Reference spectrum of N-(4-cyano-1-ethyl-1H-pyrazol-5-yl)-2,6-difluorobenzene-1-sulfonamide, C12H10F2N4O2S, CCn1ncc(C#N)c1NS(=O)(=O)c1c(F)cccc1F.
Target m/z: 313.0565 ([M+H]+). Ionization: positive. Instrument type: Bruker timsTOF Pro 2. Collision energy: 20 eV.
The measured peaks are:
313.057|100 285.025|74 108.044|34 107.036|28 176.981|12 136.075|7 219.047|6 267.016|4
286.033|3
CCS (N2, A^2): 162.1
